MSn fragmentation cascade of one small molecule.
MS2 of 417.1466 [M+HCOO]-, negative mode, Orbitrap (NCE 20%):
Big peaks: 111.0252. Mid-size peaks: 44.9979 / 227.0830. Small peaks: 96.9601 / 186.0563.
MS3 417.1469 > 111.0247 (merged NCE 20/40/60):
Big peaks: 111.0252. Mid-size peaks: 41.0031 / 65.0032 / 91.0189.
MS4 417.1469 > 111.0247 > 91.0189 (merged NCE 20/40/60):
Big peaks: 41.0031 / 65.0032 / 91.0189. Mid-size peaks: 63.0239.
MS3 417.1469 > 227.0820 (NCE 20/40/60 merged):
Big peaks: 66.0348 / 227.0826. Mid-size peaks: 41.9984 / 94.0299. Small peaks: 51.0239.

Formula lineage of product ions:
C21H22FN2O6- -(C15H18N2O5)-> C6H4FO- -(FH)-> C6H3O-
C21H22FN2O6- -(C8H11FO4)-> C13H11N2O2-
Question: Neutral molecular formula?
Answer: C20H21FN2O4
Question: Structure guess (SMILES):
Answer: COC(=O)C1CC(Oc2ccccc2F)CN1C(=O)Nc1cccc(C)c1
